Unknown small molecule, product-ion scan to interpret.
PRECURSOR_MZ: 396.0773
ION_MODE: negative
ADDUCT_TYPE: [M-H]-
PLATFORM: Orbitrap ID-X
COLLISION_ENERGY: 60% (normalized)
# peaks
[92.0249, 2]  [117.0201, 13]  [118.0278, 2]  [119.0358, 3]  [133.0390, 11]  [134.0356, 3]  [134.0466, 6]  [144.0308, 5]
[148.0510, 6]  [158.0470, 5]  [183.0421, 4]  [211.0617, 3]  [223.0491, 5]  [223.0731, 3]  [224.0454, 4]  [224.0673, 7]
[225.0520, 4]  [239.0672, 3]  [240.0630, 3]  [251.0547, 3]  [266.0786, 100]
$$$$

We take [M-H]-, so the intact neutral weighs 396.0773 + 1.0073 = 397.0846 Da.
Formula: C18H13ClFN7O, -2.1 ppm, RDBE 15 (one of 91 candidates at 5 ppm).
Main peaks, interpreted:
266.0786 C12H8N7O-, loss of C6H4ClF
224.0673 C10H6N7-, loss of C8H6ClFO
183.0421 C8H3N6-, loss of C10H9ClFNO
148.0510 C7H6N3O-, loss of C11H6ClFN4
117.0201 C5HN4-, loss of C13H11ClFN3O
Substructures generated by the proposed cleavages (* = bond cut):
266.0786 *C1CC(=O)Nc2c1c(C)nn2-c1ncnc2nc[nH]c12
148.0510 *C1CC(=O)Nc2c1c(C)nn2*
117.0201 *c1ncnc2nc[nH]c12
Structure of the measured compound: TM-N1324, C18H13ClFN7O, Cc1nn(-c2ncnc3nc[nH]c23)c2c1C(c1ccc(F)cc1Cl)CC(=O)N2.
Some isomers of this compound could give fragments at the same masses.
